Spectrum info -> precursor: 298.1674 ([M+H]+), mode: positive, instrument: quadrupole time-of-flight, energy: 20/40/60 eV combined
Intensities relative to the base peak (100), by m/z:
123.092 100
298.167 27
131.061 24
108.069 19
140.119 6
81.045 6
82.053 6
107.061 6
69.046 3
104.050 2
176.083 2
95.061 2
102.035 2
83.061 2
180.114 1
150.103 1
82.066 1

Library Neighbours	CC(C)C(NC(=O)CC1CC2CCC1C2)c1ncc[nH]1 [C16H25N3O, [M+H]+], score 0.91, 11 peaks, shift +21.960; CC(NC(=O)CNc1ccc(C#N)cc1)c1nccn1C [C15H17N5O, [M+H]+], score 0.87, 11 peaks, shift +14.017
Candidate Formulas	C10H21F2N5O3 (-3.8 ppm), C16H19N5O (+3.9 ppm), C16H27NS2 (+5.5 ppm), C13H29ClNO2P (-7.8 ppm); 19 CHNOPSFCl formulas within 10 ppm
Formula	C16H19N5O
Fragments	131.061 C8H7N2+; 123.092 C7H11N2+; 108.069 C6H8N2+
Smiles	CC(C)C(NC(=O)CNc1ccc(C#N)cc1)c1ncc[nH]1
Name	2-[(4-cyanophenyl)amino]-N-[(1S)-1-(1H-imidazol-2-yl)-2-methylpropyl]acetamide
